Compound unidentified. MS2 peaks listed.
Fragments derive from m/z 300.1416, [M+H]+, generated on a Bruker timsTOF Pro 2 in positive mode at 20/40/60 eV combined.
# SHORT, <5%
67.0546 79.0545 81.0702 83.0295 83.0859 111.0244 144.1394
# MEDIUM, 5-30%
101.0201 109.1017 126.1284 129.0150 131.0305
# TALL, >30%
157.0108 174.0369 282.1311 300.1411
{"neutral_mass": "299.1333", "formula": "C15H19F2NO3", "smiles": "O=C(NC1CCCCCC1CO)c1cc(F)c(O)c(F)c1", "name": "3,5-difluoro-4-hydroxy-N-[2-(hydroxymethyl)cycloheptyl]benzamide"}
